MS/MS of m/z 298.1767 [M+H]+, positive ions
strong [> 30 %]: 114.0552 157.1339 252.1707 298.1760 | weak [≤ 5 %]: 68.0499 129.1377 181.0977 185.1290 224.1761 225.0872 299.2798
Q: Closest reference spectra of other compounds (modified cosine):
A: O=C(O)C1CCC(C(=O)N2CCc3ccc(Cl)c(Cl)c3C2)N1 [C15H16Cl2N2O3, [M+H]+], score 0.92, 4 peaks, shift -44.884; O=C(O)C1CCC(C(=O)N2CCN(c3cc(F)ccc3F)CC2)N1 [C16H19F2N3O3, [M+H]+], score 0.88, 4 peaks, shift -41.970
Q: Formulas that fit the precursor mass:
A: C14H23N3O4 (+1.9 ppm), C15H24FN3S (+6.5 ppm), C14H23F4NO (-7.2 ppm), C14H26ClF2NO (+7.8 ppm), C13H26F2NO2P (+8.4 ppm); 18 CHNOPSFCl formulas within 10 ppm
Q: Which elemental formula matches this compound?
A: C14H23N3O4
Q: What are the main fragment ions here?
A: 252.1707 C13H22N3O2+; 224.1761 C12H22N3O+; 157.1339 C8H17N2O+; 114.0552 C5H8NO2+; 68.0499 C4H6N+
Q: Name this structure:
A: (2S,5R)-5-[4-(2-methylpropyl)-3-oxopiperazine-1-carbonyl]pyrrolidine-2-carboxylic acid
Q: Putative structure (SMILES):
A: CC(C)CN1CCN(C(=O)C2CCC(C(=O)O)N2)CC1=O
Q: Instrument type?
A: Bruker timsTOF Pro 2
Q: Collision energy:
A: 20 eV
Q: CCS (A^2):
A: 173.6
